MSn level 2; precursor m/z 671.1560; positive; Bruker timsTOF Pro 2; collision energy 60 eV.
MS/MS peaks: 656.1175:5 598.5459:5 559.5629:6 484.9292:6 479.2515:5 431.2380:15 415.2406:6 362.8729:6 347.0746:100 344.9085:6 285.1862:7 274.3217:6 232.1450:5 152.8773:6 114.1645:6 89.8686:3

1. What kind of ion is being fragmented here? [2M+Na]+
2. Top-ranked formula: C16H17FO4S
